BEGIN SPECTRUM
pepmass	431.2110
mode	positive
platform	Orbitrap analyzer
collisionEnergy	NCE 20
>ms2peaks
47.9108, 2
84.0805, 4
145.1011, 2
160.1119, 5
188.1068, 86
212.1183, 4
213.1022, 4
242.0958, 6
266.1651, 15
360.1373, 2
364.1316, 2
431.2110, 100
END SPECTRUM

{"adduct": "[M+H]+", "formula": "C22H30N4O3S", "smiles": "Cc1nn(Cc2ccc(C(=O)NCC3CC3)cc2)c(C)c1S(=O)(=O)N1CCCCC1", "name": "N-(CYCLOPROPYLMETHYL)-4-{[3,5-DIMETHYL-4-(PIPERIDINE-1-SULFONYL)-1H-PYRAZOL-1-YL]METHYL}BENZAMIDE"}
